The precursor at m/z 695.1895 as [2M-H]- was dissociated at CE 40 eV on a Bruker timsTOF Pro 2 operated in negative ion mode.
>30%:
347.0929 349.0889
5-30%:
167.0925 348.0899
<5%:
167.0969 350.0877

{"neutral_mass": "348.0989", "precursor_ion": "C32H33Cl2N8O6-", "formula": "C16H17ClN4O3", "rdbe": "10", "groups": "amide, benzene ring, piperidine, aryl chloride", "smiles": "O=C(C1Cc2cc(Cl)ccc2O1)N1CCC(c2nc(=O)[nH][nH]2)CC1"}
